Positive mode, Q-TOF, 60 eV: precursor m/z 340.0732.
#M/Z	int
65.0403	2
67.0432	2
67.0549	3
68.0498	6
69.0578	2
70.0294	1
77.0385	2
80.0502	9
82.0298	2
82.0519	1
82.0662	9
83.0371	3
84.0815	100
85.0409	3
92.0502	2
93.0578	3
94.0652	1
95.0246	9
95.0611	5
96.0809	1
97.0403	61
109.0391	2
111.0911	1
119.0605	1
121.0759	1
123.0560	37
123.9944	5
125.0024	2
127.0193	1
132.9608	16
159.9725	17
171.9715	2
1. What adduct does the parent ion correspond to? [M+H]+
2. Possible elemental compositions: C14H15Cl2N5O (+1.6 ppm), C14H23Cl2NS2 (+3.0 ppm), C8H9F4N9S (+6.3 ppm), C25H9NO (-7.3 ppm); 96 CHNOPSFCl formulas within 10 ppm
3. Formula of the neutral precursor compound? C14H15Cl2N5O
4. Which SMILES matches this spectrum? O=C(Nc1cccc(Cl)c1Cl)N1CCCC(n2ccnn2)C1
